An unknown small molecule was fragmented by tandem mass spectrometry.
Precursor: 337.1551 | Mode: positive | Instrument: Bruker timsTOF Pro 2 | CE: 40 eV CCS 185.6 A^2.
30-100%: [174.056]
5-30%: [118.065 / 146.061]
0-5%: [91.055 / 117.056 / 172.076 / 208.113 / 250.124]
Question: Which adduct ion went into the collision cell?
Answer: [M+H]+
Question: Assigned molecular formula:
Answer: C20H20N2O3
Question: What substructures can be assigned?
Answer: amide, lactam, benzene ring, morpholine
Question: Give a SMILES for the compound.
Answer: O=C1CCc2cc(C(=O)N3CCOC(c4ccccc4)C3)ccc2N1
